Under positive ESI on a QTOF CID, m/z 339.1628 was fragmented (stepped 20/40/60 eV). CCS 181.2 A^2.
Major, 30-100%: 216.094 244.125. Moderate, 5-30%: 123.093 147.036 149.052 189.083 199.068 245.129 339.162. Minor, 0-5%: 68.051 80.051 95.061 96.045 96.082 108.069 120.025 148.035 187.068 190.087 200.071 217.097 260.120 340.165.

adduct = [M+H]+
neutral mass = 338.1543
precursor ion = C19H20FN4O+
fragments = 244.125 C14H15FN3+; 216.094 C12H11FN3+; 189.083 C11H10FN2+
formula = C19H19FN4O
rdbe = 12
groups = amide; aniline nitrogen; nitrile; benzene ring; pyridine; pyrrolidine; aryl fluoride
smiles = CCN(C(=O)C1CCN(c2ccc(C#N)cc2F)C1)c1ccncc1
name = 1-(4-cyano-2-fluorophenyl)-N-ethyl-N-(pyridin-4-yl)pyrrolidine-3-carboxamide
